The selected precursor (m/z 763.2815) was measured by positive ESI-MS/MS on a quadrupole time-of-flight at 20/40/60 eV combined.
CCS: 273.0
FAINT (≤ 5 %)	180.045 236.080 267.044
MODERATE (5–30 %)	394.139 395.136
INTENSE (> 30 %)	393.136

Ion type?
[2M+Na]+
Predicted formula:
C19H22N4O2S
What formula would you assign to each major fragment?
393.136 C19H22N4NaO2S+
Structure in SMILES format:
COc1ccc2c(C)cc3nnc(SCC(=O)NC(C)C4CC4)n3c2c1
